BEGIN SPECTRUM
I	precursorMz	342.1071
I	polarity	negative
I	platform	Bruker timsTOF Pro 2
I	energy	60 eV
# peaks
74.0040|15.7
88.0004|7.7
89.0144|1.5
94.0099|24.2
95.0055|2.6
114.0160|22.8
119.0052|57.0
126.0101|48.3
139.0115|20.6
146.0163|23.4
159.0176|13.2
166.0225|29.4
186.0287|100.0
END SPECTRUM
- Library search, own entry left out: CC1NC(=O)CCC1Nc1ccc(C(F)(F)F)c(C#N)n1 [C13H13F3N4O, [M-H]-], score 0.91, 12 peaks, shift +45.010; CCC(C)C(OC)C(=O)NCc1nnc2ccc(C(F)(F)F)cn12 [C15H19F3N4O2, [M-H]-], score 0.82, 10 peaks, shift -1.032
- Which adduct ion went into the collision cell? [M-H]-
- What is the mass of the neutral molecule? 343.1144
- Formula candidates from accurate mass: C15H16F3N3O3 (0.0 ppm), C8H22ClN9S2 (+4.6 ppm), C13H21F3NO4P (-4.8 ppm), C13H15F6N3O (+7.1 ppm), C9H19ClFN7O4 (-8.0 ppm); 72 CHNOPSFCl formulas within 10 ppm
- MolecularFormula: C15H16F3N3O3
- Suggested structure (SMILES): N#Cc1nc(NCC(C(=O)O)C2CCOCC2)ccc1C(F)(F)F
